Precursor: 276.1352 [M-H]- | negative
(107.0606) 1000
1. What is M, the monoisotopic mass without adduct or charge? 277.1426
2. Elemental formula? C14H19N3O3
3. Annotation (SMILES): Cc1ncc(C(=O)NC2CC(C(=O)O)C2)c(C(C)C)n1
4. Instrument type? Bruker timsTOF Pro 2
5. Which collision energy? 60 eV
6. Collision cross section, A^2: 183.2
